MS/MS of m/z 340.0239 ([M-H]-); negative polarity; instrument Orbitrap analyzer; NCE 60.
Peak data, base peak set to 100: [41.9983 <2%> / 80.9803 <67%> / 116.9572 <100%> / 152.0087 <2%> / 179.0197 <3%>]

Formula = C15H16ClNO2S2
Smiles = C(NC(=O)c1ccc(Cl)s1)C1(c2ccsc2)CCOCC1
